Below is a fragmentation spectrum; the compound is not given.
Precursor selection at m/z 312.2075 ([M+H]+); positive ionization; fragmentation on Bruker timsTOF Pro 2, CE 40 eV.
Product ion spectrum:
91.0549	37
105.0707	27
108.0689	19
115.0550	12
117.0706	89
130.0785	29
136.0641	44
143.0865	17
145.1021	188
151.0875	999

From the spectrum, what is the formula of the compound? C19H25N3O. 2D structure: CC(C)c1cc(C(=O)NCC2CCCc3ccccc32)nn1C.
